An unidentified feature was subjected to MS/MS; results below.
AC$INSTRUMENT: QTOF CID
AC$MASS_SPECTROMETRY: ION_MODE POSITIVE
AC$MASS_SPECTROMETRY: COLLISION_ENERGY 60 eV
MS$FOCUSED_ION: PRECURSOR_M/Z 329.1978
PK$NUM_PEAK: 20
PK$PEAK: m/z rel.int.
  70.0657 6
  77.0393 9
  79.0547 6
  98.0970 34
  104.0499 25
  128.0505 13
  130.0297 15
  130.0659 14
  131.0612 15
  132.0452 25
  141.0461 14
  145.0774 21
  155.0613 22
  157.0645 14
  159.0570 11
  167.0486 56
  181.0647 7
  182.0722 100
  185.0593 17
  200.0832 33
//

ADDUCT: [M+H]+
NEUTRAL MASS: 328.1899
PRECURSOR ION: C18H25N4O2+
FRAGMENTS: 200.0832 C11H10N3O+; 182.0722 C11H8N3+; 98.0970 C6H12N+
DIAGNOSTIC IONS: 77.0393 = phenyl
FORMULA: C18H24N4O2
RDBE: 9
GROUPS: methoxy; urea; benzene ring; piperidine; pyrazole
SMILES: COC1(C)CCCN(C(=O)Nc2cn(C)nc2-c2ccccc2)C1
